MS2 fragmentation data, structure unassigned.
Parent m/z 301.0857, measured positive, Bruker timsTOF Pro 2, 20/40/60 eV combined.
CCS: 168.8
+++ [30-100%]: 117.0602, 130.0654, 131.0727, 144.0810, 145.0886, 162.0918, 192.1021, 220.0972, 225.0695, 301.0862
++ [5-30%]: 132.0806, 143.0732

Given [M+H]+, one obtains M = 301.0857 - 1.0073 = 300.0784 Da.
How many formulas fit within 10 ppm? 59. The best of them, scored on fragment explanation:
C11H14FN4O3P -1.1 ppm, 95%
C12H16N2O5S +1.4 ppm, 95%
C13H18ClN2O2P -3.4 ppm, 81%
C8H15F2N4O4P -4.9 ppm, 95%
C9H15ClF2N4O3 -5.5 ppm, 82%
Parsimony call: C12H16N2O5S (+1.4 ppm, RDBE 6) beats C11H14FN4O3P, which covers the fragments equally but needs more heteroatom kinds.
Given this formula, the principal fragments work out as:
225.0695 C10H13N2O2S+, loss of C2H4O3
220.0972 C12H14NO3+, loss of H3NO2S
192.1021 C11H14NO2+, loss of CH3NO3S
145.0886 C10H11N+, loss of C2H6NO5S
144.0810 C10H10N+, loss of C2H7NO5S
These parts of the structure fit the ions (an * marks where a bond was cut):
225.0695 *CCN1CCc2ccc(S(N)(=O)=O)cc21
220.0972 *c1ccc2c(c1)N(CCOCC(=O)O)CC2
145.0886 *CCN1CCc2ccc(*)cc21
144.0810 *CCN1CCc2ccc(*)cc21
Structure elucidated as NS(=O)(=O)c1ccc2c(c1)N(CCOCC(=O)O)CC2; its formula is C12H16N2O5S.
